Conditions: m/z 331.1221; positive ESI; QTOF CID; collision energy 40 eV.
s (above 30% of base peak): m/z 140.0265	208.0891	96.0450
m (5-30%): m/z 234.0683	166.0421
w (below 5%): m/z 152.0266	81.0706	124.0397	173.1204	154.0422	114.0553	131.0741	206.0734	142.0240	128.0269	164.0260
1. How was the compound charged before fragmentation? [M+H]+
2. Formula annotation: C18H19ClN2O2
3. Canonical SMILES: Cc1cc(CC(=O)N2CC3(CCCC3)c3cccc(Cl)c32)no1
